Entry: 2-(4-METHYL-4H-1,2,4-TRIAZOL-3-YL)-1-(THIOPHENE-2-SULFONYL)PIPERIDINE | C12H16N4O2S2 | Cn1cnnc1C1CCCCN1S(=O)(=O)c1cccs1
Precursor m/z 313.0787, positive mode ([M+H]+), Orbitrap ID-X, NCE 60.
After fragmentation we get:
146.9565 100.0;
84.0552 48.9;
98.9895 19.8;
230.0305 12.5;
166.0684 3.5
